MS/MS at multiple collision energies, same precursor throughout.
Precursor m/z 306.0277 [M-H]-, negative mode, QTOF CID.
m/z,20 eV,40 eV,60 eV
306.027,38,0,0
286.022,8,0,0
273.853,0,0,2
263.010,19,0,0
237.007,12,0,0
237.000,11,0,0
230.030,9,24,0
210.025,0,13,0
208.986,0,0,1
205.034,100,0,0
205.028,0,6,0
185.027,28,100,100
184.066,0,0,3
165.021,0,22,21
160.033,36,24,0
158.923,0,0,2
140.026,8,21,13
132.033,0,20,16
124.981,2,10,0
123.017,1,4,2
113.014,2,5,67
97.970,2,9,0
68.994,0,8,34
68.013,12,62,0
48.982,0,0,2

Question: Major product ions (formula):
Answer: 237.007 C6H4F3N4OS-; 124.981 C4HN2OS-; 68.994 CF3-; 68.013 C3H2NO-
Question: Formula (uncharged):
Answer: C9H8F3N5O2S
Question: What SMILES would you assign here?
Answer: O=C(CNc1nnc(-c2ccon2)s1)NCC(F)(F)F
Question: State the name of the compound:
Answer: 2-{[5-(1,2-oxazol-3-yl)-1,3,4-thiadiazol-2-yl]amino}-N-(2,2,2-trifluoroethyl)acetamide
